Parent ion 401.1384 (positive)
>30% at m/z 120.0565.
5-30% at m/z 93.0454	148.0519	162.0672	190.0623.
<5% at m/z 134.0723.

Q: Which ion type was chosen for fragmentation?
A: [M+H]+
Q: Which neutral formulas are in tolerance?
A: C18H25F5S2 (-1.7 ppm), C20H21ClN4O3 (+2.3 ppm), C12H25ClF4N4O2S (-2.9 ppm), C19H25ClO7 (+5.6 ppm), C20H26F2O2S2 (-7.8 ppm); 162 CHNOPSFCl formulas within 10 ppm
Q: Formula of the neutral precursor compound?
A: C20H21ClN4O3
Q: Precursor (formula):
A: C20H22ClN4O3+
Q: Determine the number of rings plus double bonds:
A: 12
Q: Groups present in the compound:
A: amide, benzene ring, piperidine, pyrazole, aryl chloride
Q: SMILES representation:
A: c1(-c2nc(C(=O)N3CCC(Oc4ccc(Cl)cc4)CC3)c(C)o2)cnn(C)c1
Q: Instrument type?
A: Bruker timsTOF Pro 2
Q: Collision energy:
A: 60 eV
Q: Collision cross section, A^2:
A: 202.3
